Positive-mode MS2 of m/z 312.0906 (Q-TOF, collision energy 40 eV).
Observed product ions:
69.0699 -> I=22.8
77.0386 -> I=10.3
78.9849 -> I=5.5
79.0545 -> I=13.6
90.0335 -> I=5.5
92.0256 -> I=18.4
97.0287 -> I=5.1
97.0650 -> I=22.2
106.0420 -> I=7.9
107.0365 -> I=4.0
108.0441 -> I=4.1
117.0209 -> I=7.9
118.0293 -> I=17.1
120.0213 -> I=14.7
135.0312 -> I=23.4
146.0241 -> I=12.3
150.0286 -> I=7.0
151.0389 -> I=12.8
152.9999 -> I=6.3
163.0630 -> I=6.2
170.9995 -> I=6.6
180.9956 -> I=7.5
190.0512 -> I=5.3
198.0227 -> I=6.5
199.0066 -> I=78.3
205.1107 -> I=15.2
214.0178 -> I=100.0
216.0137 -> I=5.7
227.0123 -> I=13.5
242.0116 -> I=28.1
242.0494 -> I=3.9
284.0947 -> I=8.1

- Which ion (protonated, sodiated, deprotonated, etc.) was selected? [M+H]+
- Give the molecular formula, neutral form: C14H17NO5S
- Inferred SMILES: CCC1(C(=O)Nc2cc(C(=O)O)cc(S(C)(=O)=O)c2)CC1
